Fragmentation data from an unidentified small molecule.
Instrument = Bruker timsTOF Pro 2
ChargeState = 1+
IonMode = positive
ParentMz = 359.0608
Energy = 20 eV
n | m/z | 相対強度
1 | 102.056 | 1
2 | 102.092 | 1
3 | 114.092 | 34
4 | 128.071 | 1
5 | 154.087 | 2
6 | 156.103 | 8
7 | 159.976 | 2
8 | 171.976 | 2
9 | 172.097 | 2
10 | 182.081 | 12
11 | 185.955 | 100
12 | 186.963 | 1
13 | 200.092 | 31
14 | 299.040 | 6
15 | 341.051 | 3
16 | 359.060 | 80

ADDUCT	[M+H]+
FORMULA	C14H19BrN2O4
SMILES	C(C1CCCO1)N(CCC(=O)O)C(=O)c1cc(Br)cn1C
